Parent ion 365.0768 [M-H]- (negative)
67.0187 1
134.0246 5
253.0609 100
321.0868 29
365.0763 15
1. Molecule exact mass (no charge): 366.0852
2. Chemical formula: C19H14N2O6
3. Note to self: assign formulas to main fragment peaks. 321.0868 C18H13N2O4-; 253.0609 C14H9N2O3-; 134.0246 C7H4NO2-
4. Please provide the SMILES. O=C(Nc1ccc(O)c(C(=O)O)c1)c1cccc(NC(=O)c2ccco2)c1
5. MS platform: Orbitrap ID-X
6. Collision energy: NCE 30%
